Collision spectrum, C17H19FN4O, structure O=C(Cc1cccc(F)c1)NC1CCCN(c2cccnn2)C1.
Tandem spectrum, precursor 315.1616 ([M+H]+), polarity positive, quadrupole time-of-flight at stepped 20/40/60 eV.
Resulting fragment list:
81.045 2
107.061 2
108.057 16
109.047 12
120.057 6
134.072 15
162.104 50
179.130 21
180.126 3
220.114 3
315.162 100
CCS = 168.4
